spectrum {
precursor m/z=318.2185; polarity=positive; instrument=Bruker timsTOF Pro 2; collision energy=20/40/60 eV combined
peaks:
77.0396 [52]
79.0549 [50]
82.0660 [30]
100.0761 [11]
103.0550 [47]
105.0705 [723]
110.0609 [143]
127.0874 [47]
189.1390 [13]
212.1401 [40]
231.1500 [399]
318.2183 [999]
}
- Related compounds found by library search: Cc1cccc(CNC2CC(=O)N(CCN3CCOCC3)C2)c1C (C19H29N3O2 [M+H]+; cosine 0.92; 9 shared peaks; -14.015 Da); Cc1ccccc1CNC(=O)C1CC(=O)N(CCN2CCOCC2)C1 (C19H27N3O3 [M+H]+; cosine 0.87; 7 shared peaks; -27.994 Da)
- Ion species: [M+H]+
- Which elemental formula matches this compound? C18H27N3O2
- Exercise: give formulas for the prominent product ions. 231.1500 C14H19N2O+; 110.0609 C6H8NO+; 105.0705 C8H9+; 79.0549 C6H7+; 77.0396 C6H5+
- What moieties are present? lactam, secondary amine, tertiary amine, benzene ring, morpholine
- Top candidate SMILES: Cc1ccccc1CNC1CC(=O)N(CCN2CCOCC2)C1
- Name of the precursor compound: 4-{[(2-methylphenyl)methyl]amino}-1-[2-(morpholin-4-yl)ethyl]pyrrolidin-2-one
